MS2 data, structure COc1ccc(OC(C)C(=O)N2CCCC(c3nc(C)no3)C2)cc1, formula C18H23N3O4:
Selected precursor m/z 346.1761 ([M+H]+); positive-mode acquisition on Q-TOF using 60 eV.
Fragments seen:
68.0497 25 C4H6N+
77.0386 85 C6H5+
80.0496 77 C5H6N+
82.0651 57 C5H8N+
91.0543 100 C7H7+
92.0258 45
107.0493 22 C7H7O+
108.0448 26 C6H6NO+
108.0571 27 C5H6N3+
111.0558 26 C5H7N2O+
139.0872 26 C7H11N2O+
